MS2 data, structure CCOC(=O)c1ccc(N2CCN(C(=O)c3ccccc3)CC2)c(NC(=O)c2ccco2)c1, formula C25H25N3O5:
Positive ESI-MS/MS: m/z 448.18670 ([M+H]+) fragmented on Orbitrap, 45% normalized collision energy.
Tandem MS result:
95.01266 (8) 95.04900 (6) 105.03339 (100) 148.07561 (8) 174.09139 (7) 402.14462 (2)
